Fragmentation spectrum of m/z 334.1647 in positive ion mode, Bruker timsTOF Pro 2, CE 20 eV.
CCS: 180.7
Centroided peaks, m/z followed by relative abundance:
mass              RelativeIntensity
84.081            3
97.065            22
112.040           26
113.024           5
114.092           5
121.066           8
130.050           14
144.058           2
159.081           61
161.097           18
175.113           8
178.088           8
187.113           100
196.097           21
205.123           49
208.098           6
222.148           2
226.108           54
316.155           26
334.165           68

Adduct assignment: [M+H]+. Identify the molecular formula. C18H23NO5. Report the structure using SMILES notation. COc1ccc(C2(CNC(=O)C3CC3C(=O)O)CCOCC2)cc1. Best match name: 2-({[4-(4-methoxyphenyl)oxan-4-yl]methyl}carbamoyl)cyclopropane-1-carboxylic acid.
